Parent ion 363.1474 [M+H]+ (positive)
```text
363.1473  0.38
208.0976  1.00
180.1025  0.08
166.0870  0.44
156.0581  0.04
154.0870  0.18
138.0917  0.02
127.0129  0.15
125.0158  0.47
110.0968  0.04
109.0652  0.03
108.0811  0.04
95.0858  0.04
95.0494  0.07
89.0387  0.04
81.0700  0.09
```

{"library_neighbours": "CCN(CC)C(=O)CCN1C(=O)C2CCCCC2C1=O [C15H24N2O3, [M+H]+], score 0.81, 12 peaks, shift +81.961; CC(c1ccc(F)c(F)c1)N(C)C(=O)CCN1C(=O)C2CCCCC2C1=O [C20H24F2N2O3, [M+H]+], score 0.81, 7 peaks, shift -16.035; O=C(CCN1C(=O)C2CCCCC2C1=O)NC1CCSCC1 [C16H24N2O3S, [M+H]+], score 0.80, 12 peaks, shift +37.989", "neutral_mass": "362.1397", "formula": "C19H23ClN2O3", "precursor_ion": "C19H24ClN2O3+", "fragments": "208.0976 C11H14NO3+; 180.1025 C10H14NO2+; 166.0870 C9H12NO2+; 156.0581 C8H11ClN+; 154.0870 C8H12NO2+; 125.0158 C7H6Cl+; 95.0494 C6H7O+; 81.0700 C6H9+", "smiles": "CN(Cc1cccc(Cl)c1)C(=O)CCN1C(=O)C2CCCCC2C1=O", "instrument": "Bruker timsTOF Pro 2", "collision_energy": "stepped 20/40/60 eV", "ccs": "187.3"}
